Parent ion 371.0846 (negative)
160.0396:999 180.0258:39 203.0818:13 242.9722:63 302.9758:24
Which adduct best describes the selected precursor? [M-H]-. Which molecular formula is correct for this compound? C19H14F2N2O4. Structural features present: ester; amide; benzene ring; aryl fluoride. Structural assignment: O=C(CNC(=O)c1ccccc1)OCc1cc(-c2ccc(F)cc2F)on1. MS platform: Orbitrap ID-X. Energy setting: 20% (normalized).
